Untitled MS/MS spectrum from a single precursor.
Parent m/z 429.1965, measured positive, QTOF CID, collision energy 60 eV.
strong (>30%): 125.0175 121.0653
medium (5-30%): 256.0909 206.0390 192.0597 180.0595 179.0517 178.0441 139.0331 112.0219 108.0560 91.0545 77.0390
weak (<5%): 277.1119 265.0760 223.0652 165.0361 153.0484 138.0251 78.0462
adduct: [M+H]+
neutral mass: 428.1882
precursor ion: C22H29N4O3S+
diagnostic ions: 121.0653 = methoxybenzyl; 91.0545 = benzyl/tropylium; 77.0390 = phenyl
formula: C22H28N4O3S
groups: amide; alcohol; methoxy; benzene ring; pyrazole; thiazole
smiles: COc1ccc(CN(C(=O)c2sc(-c3cnn(C)c3)nc2C)C(CO)C(C)C)cc1
